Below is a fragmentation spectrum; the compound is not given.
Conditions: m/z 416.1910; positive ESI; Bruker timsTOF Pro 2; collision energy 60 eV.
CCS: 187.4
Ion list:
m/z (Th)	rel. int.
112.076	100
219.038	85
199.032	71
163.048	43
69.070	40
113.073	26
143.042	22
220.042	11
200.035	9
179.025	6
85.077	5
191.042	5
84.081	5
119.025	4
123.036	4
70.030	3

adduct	[M+H]+
neutral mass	415.1831
fragments	219.038 C8H6F3N2O2+; 179.025 C8H4FN2O2+; 163.048 C6H6F3N2+; 112.076 C6H10NO+; 69.070 C5H9+
diagnostic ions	84.081 = tetrahydropyridinium (piperidine type)
formula	C18H24F3N5O3
groups	urea, pyridine, piperidine, piperazine, trifluoromethyl
smiles	O=C(Nc1cccn(CC(F)(F)F)c1=O)N1CCN(C(=O)N2CCCCC2)CC1
name	N-[2-oxo-1-(2,2,2-trifluoroethyl)-1,2-dihydropyridin-3-yl]-4-(piperidine-1-carbonyl)piperazine-1-carboxamide
